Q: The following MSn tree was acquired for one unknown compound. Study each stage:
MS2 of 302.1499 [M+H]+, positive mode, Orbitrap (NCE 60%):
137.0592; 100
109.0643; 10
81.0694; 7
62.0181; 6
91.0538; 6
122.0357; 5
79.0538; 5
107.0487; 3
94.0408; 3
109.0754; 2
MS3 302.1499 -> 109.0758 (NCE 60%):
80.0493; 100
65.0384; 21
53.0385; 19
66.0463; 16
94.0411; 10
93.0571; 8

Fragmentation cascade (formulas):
C16H20N3O3+ -(C10H11NO3)-> C6H9N2+
formula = C16H19N3O3
smiles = c1ccc(OC)c(OCC(N)=O)c1CNCc1cccnc1
